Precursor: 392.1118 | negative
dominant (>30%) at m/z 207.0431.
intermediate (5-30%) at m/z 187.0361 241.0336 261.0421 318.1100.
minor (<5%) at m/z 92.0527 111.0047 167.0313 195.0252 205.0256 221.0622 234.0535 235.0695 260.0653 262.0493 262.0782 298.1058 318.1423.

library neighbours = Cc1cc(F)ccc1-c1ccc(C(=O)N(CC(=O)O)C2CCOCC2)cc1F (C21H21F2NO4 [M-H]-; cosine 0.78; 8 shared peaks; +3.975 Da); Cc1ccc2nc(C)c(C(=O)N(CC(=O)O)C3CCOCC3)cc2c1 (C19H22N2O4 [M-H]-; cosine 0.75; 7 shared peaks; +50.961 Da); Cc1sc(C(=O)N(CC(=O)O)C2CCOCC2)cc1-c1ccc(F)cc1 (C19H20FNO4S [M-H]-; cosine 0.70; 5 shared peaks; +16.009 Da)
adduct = [M-H]-
neutral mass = 393.1188
formula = C20H18F3NO4
precursor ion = C20H17F3NO4-
smiles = O=C(O)CN(C(=O)c1ccc(-c2cc(F)c(F)c(F)c2)cc1)C1CCOCC1
instrument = Bruker timsTOF Pro 2
collision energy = 60 eV
ccs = 197.4
